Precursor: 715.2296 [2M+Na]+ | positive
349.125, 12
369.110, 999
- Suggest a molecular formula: C17H19ClN4O2
- MS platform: Bruker timsTOF Pro 2
- Energy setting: 40 eV
- Collision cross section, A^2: 262.7
